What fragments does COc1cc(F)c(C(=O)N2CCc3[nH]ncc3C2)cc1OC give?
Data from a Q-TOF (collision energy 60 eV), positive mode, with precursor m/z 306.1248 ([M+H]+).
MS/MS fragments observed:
mzs: [75.0228, 77.0387, 79.0543, 80.0493, 83.0295, 84.0370, 95.0291, 97.0449, 110.0165, 111.0240, 112.0321, 123.0246, 125.0034, 127.0556, 138.0117, 139.0196, 140.0272, 153.0349, 155.0504, 183.0461]
intensities: [9, 62, 12, 13, 23, 67, 41, 24, 18, 12, 76, 11, 11, 12, 12, 81, 100, 10, 17, 49]
label: [null, "C6H5+", null, "C5H6N+", null, null, "C6H4F+", "C6H6F+", null, "C6H4FO+", null, "C7H4FO+", null, "C7H8FO+", null, "C7H4FO2+", null, "C8H6FO2+", "C8H8FO2+", "C9H8FO3+"]
CCS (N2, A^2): 170.0
